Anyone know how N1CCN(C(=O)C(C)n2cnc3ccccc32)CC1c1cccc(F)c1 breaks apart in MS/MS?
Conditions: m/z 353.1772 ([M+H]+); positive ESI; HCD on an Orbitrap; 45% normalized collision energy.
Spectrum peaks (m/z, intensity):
<mz_array>56.0495 58.0651 85.0760 98.0600 119.0604 123.0605 124.0558 145.0760 150.0714 151.0665 162.0714 164.0871 178.0902 179.0980 207.1293 218.0977</mz_array>
<intensity_array>0.107 0.091 0.173 0.041 0.145 0.064 0.122 0.057 0.331 0.031 0.140 0.064 0.062 1.000 0.213 0.070</intensity_array>
